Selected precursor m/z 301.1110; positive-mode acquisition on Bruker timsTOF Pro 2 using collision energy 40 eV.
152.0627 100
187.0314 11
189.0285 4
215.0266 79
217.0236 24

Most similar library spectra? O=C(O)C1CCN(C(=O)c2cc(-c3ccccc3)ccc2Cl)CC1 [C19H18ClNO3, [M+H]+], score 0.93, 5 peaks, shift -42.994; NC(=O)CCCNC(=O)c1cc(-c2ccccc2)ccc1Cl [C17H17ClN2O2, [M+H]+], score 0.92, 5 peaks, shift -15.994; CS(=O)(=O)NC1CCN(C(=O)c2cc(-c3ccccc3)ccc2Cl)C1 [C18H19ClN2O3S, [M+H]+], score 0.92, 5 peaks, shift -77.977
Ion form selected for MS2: [M+H]+
Assigned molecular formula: C17H17ClN2O
Top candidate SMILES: NC1CCN(C(=O)c2cc(-c3ccccc3)ccc2Cl)C1
